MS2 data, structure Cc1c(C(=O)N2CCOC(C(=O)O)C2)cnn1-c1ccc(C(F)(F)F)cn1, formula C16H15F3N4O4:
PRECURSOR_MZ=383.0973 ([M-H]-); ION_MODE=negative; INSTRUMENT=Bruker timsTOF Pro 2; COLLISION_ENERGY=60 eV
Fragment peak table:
strong (>30%): 161.0329
medium (5-30%): 130.0500 185.0323 114.0179 226.0626 207.0583
weak (<5%): 65.9975 178.0417 89.9991 231.0493 138.0162 252.0420
Ion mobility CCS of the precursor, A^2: 191.8
